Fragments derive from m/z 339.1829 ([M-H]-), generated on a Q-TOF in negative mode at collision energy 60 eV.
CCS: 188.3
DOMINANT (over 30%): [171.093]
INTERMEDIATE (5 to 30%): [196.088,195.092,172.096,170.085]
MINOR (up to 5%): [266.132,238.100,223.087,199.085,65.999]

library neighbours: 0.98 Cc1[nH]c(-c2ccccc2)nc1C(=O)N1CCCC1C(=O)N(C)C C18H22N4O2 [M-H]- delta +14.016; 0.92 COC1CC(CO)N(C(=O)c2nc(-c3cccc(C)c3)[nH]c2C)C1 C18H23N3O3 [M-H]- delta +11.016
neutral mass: 340.1899
formula: C19H24N4O2
precursor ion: C19H23N4O2-
fragments: 196.088 C12H10N3-, 171.093 C11H11N2-, 170.085 C11H10N2-
smiles: Cc1cccc(-c2nc(C(=O)N3CCCC3C(=O)N(C)C)c(C)[nH]2)c1
